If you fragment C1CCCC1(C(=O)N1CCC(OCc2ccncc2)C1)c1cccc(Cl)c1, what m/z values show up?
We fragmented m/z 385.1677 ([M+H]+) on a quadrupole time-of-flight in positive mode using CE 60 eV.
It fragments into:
# big peaks (above 30% of base peak)
125.0156 [C7H6Cl+]
# mid-size peaks (5-30%)
108.0446 [C6H6NO+], 179.0631 [C11H12Cl+]
# small peaks (below 5%)
89.0391 [C7H5+], 93.0576 [C6H7N+], 109.0522, 110.0603 [C6H8NO+]
CCS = 188.4
